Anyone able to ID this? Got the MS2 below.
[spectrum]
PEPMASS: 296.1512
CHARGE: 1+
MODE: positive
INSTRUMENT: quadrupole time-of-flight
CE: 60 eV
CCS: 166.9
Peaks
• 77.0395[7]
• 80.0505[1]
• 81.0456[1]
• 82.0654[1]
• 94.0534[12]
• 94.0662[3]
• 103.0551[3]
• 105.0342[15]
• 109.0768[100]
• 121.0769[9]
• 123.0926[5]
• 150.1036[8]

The [M+H]+ assignment implies a neutral mass of 296.1512 - 1.0073 = 295.1439 Da.
How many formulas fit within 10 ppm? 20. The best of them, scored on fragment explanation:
C13H18FN5O2 -1.8 ppm, 97%
C16H17N5O +2.1 ppm, 97%
C14H22N3O2P -3.5 ppm, 100%
C15H22ClN3O -4.1 ppm, 97%
C13H21N5OS -9.3 ppm, 97%
Tied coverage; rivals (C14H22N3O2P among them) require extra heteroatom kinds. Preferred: C16H17N5O, +2.1 ppm, RDBE 11.
Major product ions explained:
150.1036 C8H12N3+, loss of C8H6N2O
123.0926 C7H11N2+, loss of C9H7N3O
121.0769 C7H9N2+, loss of C9H9N3O
109.0768 C6H9N2+, loss of C10H9N3O
94.0662 C6H8N+, loss of C10H10N4O
94.0534 C5H6N2+, loss of C11H12N3O
77.0395 C6H5+, loss of C10H13N5O; phenyl
Interpreted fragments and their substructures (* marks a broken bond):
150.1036 *CN1CCc2c(ncn2C)C1
123.0926 *CCc1c(C*)ncn1C
121.0769 *CCc1c(C*)ncn1C
77.0395 *c1ccccc1
Record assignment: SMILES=Cn1cnc2c1CCN(Cc1nnc(-c3ccccc3)o1)C2; formula=C16H17N5O
